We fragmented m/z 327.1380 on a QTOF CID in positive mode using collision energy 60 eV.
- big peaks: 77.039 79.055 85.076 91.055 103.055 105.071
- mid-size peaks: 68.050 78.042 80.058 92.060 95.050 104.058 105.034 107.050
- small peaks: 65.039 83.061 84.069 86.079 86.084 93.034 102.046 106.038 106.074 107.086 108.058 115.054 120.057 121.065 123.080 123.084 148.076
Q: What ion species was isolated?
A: [M+H]+
Q: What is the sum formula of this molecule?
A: C15H22N2O4S
Q: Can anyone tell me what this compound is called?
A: 1-[4-(5-ethyl-2-methoxybenzenesulfonyl)piperazin-1-yl]ethan-1-one
Q: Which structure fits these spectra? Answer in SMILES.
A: CCc1ccc(OC)c(S(=O)(=O)N2CCN(C(C)=O)CC2)c1
